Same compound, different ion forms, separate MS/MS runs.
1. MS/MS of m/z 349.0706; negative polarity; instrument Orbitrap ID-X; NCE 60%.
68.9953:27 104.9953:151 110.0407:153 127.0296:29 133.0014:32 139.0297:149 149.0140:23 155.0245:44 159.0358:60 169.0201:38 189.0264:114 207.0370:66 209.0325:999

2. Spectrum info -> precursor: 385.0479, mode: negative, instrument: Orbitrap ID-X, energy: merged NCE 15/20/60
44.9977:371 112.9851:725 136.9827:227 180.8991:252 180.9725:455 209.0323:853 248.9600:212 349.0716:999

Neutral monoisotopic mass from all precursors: 350.0779 from 349.0706 as [M-H]-, 350.0785 from 385.0479 as [M+Cl]-.
Give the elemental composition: C16H10F4N4O
Which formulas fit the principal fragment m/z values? from the [M+Cl]- precursor, 349.0716 C16H9F4N4O-; 209.0323 C10H4F3N2-
What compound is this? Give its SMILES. O=C(Nc1ccncc1)c1cnn(-c2ccccc2F)c1C(F)(F)F
Record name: 1-(2-fluorophenyl)-N-(pyridin-4-yl)-5-(trifluoromethyl)-1H-pyrazole-4-carboxamide
